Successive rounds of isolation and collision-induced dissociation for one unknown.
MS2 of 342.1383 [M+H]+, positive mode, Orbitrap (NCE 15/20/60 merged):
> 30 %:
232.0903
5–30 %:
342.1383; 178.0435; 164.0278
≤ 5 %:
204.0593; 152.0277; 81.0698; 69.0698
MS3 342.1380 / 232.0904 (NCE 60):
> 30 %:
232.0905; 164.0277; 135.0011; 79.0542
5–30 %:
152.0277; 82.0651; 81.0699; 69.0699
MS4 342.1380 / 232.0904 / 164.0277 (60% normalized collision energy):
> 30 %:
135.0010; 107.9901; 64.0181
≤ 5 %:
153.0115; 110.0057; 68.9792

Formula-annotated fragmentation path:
C17H20N5OS+, minus C5H6N2O gives C12H14N3S+, minus C5H8 gives C7H6N3S+
formula	C17H19N5OS
smiles	Cc1ccc(OCC2CCN(c3ncnc4sccc34)CC2)nn1
